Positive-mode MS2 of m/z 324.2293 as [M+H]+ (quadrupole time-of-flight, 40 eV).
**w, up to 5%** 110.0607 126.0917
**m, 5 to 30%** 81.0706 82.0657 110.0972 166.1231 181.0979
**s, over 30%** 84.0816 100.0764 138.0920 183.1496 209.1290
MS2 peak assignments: 209.1290 C11H17N2O2+, 138.0920 C8H12NO+, 84.0816 C5H10N+. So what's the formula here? C17H29N3O3. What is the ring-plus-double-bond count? 5. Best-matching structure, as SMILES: O=C(NC1CCC(O)CC1)N1CCC(N2CCCCC2=O)CC1.
